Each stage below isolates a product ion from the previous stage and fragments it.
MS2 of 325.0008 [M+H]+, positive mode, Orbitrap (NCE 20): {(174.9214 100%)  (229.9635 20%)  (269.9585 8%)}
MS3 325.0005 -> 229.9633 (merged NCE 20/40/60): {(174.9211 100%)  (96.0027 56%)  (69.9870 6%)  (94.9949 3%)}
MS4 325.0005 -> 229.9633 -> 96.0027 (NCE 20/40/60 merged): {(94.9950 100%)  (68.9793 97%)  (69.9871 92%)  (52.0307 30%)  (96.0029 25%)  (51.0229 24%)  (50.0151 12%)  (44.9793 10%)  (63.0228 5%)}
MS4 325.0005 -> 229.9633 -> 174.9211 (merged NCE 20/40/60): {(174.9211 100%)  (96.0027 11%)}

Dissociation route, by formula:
C13H14BrN2OS+ -(C5H5NO)-> C8H9BrNS+ -(C3H5BrN)-> C5H4S+
C13H14BrN2OS+ -(C5H5NO)-> C8H9BrNS+ -(C3H5N)-> C5H4BrS+
What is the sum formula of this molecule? C13H13BrN2OS
Structure, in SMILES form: Brc1ccc(CN2CC(Oc3ccncc3)C2)s1
Name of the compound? 4-({1-[(5-bromothiophen-2-yl)methyl]azetidin-3-yl}oxy)pyridine
